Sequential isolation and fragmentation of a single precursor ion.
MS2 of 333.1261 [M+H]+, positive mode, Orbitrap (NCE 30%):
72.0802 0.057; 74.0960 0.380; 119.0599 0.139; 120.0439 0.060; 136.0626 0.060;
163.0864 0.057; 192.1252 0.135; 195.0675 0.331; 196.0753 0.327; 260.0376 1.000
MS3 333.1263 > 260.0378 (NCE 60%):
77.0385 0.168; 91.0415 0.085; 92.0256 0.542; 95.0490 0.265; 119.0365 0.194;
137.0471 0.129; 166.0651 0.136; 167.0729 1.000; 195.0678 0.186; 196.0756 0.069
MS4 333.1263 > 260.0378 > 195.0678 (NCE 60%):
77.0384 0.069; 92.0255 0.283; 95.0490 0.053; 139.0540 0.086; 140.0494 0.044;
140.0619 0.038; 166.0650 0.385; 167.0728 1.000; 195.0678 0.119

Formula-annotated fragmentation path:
C17H21N2O3S+ -(C4H11N)-> C13H10NO3S+
Molecular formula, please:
C17H20N2O3S
Best-matching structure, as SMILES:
c1ccc(NS(=O)(=O)c2ccccc2)c(C(=O)NC(C)CC)c1
